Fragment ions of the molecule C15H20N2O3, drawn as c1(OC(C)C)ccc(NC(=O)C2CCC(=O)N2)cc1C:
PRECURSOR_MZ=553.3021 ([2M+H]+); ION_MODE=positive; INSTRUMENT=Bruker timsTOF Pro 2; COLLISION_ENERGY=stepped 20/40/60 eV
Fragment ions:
over 30% at m/z 166.124 [C10H16NO+], 277.155 [C15H21N2O3+].
5 to 30% at m/z 84.045 [C4H6NO+], 124.076 [C7H10NO+], 235.108 [C12H15N2O3+].
Ion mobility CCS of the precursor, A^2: 232.7
